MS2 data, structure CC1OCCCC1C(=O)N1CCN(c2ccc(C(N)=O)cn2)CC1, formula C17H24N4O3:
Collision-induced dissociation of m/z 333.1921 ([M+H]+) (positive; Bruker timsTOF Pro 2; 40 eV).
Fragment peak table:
m/z 81.0703[0.05](C6H9+) 99.0810[0.24](C6H11O+) 119.0609[0.03](C7H7N2+) 121.0766[0.03](C7H9N2+) 145.0770[0.02](C9H9N2+) 147.0559[0.06](C8H7N2O+) 164.0824[1.00](C8H10N3O+) 190.0981[0.64](C10H12N3O+) 191.0959[0.17] 207.1248[0.60](C10H15N4O+) 233.1041[0.17](C11H13N4O2+) 316.1663[0.03](C17H22N3O3+)
